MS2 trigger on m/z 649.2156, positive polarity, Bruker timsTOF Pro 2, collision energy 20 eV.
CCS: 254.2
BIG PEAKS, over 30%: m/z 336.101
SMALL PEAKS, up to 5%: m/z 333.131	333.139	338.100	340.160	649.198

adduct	[2M+Na]+
neutral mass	313.1126
formula	C15H17F2NO4
